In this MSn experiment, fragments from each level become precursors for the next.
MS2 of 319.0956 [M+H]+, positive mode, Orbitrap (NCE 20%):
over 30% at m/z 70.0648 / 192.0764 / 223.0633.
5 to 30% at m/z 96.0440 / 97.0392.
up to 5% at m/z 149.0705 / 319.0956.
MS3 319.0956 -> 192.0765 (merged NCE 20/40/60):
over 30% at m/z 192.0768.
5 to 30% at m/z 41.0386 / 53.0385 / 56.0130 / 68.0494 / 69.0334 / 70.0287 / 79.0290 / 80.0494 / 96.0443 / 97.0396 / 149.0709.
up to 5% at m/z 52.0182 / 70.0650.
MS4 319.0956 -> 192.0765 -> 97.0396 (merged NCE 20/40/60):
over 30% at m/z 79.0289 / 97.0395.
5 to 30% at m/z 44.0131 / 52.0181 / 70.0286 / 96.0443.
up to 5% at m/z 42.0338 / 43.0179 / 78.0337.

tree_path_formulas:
C15H16ClN4O2+ -(C6H6ClN)-> C9H10N3O2+ -(C5H5NO)-> C4H5N2O+
formula: C15H15ClN4O2
name: N-(4-chlorophenyl)-3-(pyrimidin-4-yloxy)pyrrolidine-1-carboxamide
smiles: O=C(Nc1ccc(Cl)cc1)N1CCC(Oc2ccncn2)C1
